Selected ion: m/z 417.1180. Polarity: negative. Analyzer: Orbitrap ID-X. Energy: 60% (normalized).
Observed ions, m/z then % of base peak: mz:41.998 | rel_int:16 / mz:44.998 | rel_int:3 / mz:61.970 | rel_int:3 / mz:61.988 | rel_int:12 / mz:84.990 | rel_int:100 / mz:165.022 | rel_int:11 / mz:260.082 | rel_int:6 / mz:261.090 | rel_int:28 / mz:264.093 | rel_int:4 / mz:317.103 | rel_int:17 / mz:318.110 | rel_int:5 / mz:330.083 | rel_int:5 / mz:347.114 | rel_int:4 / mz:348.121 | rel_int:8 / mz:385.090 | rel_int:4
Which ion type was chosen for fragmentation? [M-H]-. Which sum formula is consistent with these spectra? C20H17F3N4O3. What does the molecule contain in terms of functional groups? amide; alcohol; aniline nitrogen; benzene ring; pyrimidine; trifluoromethyl. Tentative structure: O=C(NCCO)c1cccc(-c2cc(Nc3ccc(OC(F)(F)F)cc3)ncn2)c1. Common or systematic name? GNF-5.
